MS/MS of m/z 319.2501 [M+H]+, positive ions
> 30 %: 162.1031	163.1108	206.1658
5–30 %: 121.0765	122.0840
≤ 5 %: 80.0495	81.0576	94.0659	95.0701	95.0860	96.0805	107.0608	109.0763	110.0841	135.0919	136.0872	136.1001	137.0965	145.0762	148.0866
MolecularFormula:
C18H30N4O
Annotation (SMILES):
Cc1nc(NC(C)C(=O)N2CCCCC2)nc(C)c1CC(C)C
Compound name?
2-{[4,6-dimethyl-5-(2-methylpropyl)pyrimidin-2-yl]amino}-1-(piperidin-1-yl)propan-1-one
Which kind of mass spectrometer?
Bruker timsTOF Pro 2
Energy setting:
60 eV
Collision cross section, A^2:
184.1
